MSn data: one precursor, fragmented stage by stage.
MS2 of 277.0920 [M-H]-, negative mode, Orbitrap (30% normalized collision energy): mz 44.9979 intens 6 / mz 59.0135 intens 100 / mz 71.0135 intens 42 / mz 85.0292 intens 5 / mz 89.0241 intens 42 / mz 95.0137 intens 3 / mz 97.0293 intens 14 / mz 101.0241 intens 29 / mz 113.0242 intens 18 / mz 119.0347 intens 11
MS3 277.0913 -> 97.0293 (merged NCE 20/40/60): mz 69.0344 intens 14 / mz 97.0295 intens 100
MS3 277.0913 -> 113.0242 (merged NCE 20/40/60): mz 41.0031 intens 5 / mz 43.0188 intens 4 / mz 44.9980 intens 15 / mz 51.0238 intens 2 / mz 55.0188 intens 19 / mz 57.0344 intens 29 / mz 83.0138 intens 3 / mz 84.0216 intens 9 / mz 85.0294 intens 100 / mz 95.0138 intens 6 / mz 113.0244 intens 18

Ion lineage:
C11H17O8- -(C6H12O6)-> C5H5O2-
C11H17O8- -(C6H12O5)-> C5H5O3-
Assigned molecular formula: C11H18O8
Structure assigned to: Securiterpenoside
Identify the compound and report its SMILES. C(O)C1OC(OCCC(=C)C(=O)O)C(O)C(O)C1O
